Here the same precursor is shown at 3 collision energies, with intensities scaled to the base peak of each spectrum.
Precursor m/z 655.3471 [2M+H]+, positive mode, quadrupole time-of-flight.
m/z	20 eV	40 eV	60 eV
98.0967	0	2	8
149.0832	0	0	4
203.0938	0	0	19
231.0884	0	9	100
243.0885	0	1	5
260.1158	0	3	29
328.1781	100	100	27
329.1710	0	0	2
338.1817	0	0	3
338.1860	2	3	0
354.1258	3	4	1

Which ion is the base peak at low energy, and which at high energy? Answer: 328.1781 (C17H22N5O2+) and 231.0884 (C11H11N4O2+), respectively.
- Which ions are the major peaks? 328.1781 C17H22N5O2+, 260.1158 C12H14N5O2+, 231.0884 C11H11N4O2+, 203.0938 C10H11N4O+
- Which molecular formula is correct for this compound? C17H21N5O2
- What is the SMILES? Cc1n[nH]c2ncc(NC(=O)C3CC(=O)N(C4CCCC4)C3)cc12
